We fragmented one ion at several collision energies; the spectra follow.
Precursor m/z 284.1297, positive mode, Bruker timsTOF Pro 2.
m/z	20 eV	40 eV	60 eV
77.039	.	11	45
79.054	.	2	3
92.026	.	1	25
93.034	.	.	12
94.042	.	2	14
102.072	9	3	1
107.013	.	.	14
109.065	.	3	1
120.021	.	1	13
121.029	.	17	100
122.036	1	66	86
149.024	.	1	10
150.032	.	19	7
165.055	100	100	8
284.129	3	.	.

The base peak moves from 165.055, C9H9O3+, at the lowest energy to 121.029, C7H5O2+, at the highest.
{"adduct": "[M+H]+", "fragments": "165.055 C9H9O3+; 122.036 C7H6O2+; 121.029 C7H5O2+; 120.021 C7H4O2+; 107.013 C6H3O2+; 94.042 C6H6O+; 92.026 C6H4O+; 77.039 C6H5+", "formula": "C14H18FNO4", "smiles": "c1ccc(OC)c(OC)c1C(=O)N1CC(F)CC1CO", "name": "[(2S,4S)-1-(2,3-dimethoxybenzoyl)-4-fluoropyrrolidin-2-yl]methanol"}
